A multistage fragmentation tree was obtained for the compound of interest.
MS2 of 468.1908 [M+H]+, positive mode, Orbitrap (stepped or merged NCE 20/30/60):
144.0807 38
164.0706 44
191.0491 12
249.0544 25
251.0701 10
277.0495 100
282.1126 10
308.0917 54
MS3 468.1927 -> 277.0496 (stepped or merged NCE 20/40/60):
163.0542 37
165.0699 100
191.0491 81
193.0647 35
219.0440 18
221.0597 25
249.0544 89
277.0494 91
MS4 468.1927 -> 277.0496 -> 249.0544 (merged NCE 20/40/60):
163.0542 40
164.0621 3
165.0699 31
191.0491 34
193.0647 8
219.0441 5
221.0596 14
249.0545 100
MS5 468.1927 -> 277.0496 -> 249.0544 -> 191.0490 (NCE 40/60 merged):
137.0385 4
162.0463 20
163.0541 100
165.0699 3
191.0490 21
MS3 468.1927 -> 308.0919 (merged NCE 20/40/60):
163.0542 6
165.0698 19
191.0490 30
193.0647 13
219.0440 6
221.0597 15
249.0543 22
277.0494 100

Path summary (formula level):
C28H26N3O4+ -(C11H17N3)-> C17H9O4+ -(CO)-> C16H9O3+ -(C2H2O2)-> C14H7O+
C28H26N3O4+ -(C10H12N2)-> C18H14NO4+
Formula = C28H25N3O4
Smiles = c1ccc2c(c1)C(C(=O)NCCc1c[nH]c3ccccc13)C(c1ccc3c(c1)OCO3)N(C)C2=O
